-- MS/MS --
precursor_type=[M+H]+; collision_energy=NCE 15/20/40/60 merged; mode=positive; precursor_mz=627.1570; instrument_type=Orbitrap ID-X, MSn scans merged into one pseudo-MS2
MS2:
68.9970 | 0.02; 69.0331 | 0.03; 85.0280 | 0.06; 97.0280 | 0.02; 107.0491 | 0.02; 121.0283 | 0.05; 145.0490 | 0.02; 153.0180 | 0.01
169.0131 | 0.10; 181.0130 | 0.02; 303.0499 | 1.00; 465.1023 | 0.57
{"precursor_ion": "C27H31O17+", "fragments": "465.1023 C21H21O12+; 303.0499 C15H11O7+; 85.0280 C4H5O2+; 69.0331 C4H5O+", "neutral_losses": "C6H10O5 (an anhydrohexose) to 465.1023", "formula": "C27H30O17", "class": "Phenylpropanoids and polyketides / Flavonoids", "np_class": "Shikimates and Phenylpropanoids / Flavonoids", "groups": "phenol, alcohol, glycoside, benzene ring", "smiles": "O=c1c(OC2OC(CO)C(O)C(O)C2O)c(-c2ccc(O)cc2)oc2c(OC3OC(CO)C(O)C(O)C3O)c(O)cc(O)c12", "name": "Linocinamarin"}
